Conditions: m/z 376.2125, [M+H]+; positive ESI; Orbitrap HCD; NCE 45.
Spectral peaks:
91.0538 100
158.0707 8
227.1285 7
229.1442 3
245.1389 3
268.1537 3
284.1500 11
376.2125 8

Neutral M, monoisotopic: 375.2059. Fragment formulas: 284.1500 C15H18N5O+; 229.1442 C13H17N4+; 227.1285 C13H15N4+; 158.0707 C9H8N3+; 91.0538 C7H7+. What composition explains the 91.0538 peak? C7H7+. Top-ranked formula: C22H25N5O. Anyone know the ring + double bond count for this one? 13. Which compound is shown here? N-BENZYL-N,5,7-TRIMETHYL-4-(PYRROLIDIN-1-YL)PYRIDO[2,3-D]PYRIMIDINE-2-CARBOXAMIDE. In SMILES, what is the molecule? Cc1cc(C)c2c(N3CCCC3)nc(C(=O)N(C)Cc3ccccc3)nc2n1.
